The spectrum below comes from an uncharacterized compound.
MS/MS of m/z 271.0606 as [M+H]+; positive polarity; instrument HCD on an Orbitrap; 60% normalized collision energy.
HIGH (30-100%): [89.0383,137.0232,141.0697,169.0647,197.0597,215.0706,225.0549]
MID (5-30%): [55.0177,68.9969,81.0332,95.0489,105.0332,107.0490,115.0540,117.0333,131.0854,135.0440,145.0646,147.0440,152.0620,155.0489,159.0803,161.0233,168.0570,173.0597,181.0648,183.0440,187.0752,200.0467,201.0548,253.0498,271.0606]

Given [M+H]+, one obtains M = 271.0606 - 1.0073 = 270.0533 Da.
17 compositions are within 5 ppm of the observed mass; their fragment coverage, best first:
C15H10O5 +1.9 ppm, 100%
C13H12F2O2S +2.7 ppm, 87%
C7H12ClFN4O4 +0.8 ppm, 73%
C8H10N6O3S -0.7 ppm, 70%
C8H16ClN2O4P -1.1 ppm, 68%
The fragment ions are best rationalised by C15H10O5 (delta +1.9 ppm, RDBE 11).
Fragment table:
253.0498 C15H9O4+, loss of water (H2O)
225.0549 C14H9O3+, loss of CH2O2
161.0233 C9H5O3+, loss of C6H6O2
117.0333 C8H5O+, loss of C7H6O4
81.0332 C5H5O+, loss of C10H6O4
Bond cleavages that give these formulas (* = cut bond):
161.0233 *c1coc2cc(O)ccc2c1=O
Biosynthetic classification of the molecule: Shikimates and Phenylpropanoids / Isoflavonoids
Family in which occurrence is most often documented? Fabaceae
Verdict: 3',4',7-Trihydroxyisoflavone, formula C15H10O5, SMILES O=c1c(-c2ccc(O)c(O)c2)coc2cc(O)ccc12.
